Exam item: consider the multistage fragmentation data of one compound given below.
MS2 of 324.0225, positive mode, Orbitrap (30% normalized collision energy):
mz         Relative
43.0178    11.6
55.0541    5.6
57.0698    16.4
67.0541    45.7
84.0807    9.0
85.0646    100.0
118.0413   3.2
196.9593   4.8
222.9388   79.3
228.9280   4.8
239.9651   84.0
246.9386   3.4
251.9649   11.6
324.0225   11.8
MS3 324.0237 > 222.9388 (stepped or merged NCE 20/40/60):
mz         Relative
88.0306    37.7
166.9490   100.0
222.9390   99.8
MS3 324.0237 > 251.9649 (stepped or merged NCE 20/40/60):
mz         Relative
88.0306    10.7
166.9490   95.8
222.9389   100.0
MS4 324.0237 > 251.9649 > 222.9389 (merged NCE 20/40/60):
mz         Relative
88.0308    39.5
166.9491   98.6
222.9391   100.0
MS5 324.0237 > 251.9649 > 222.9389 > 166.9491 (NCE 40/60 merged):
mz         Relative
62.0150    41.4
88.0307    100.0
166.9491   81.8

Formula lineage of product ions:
C14H15BrNO3+ -(C5H11NO)-> C9H4BrO2+
C14H15BrNO3+ -(C4H8O)-> C10H7BrNO2+ -(CH3N)-> C9H4BrO2+ -(C2O2)-> C7H4Br+
Which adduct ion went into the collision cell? [M+H]+. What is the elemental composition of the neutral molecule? C14H14BrNO3. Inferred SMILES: O=C(NCC1CCCO1)c1cc2cc(Br)ccc2o1.
